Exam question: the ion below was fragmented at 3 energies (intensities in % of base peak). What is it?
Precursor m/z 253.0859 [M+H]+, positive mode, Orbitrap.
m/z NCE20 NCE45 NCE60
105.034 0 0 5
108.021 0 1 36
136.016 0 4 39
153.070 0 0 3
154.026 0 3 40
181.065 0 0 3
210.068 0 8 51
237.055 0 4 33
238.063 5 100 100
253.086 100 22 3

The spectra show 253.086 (C16H13O3+) as the strongest signal at low energy, with 238.063 (C15H10O3+) taking its place at high energy.
FRAGMENTS	238.063 C15H10O3+; 237.055 C15H9O3+; 210.068 C14H10O2+
FORMULA	C16H12O3
NAME	5-Methoxyflavone
SMILES	c1ccccc1-c1cc(=O)c2c(OC)cccc2o1
